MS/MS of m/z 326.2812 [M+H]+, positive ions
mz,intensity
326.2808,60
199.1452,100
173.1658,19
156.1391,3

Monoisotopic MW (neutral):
325.2729
Formula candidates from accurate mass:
C18H35N3O2 (+3.1 ppm), C11H32FN9O (+7.8 ppm), C13H33F2N7 (-8.1 ppm), C23H35N (-9.3 ppm)
Suggest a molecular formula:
C18H35N3O2
Peak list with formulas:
199.1452 C10H19N2O2+; 173.1658 C9H21N2O+
Proposed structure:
CC(C)CN1CCOC(CNC(=O)NCCC2CCCCC2)C1
Instrument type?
Bruker timsTOF Pro 2
CE:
20 eV
CCS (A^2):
191.0
